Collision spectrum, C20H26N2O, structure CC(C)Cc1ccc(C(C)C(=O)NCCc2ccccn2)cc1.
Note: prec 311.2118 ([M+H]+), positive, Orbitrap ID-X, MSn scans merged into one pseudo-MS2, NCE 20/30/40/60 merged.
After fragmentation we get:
> 30 %: 106.065 [C7H8N+]	96.044 [C5H6NO+]
5–30 %: 161.132 [C12H17+]	78.034 [C5H4N+]	51.023	94.065 [C6H8N+]	91.054 [C7H7+]	311.212 [C20H27N2O+]
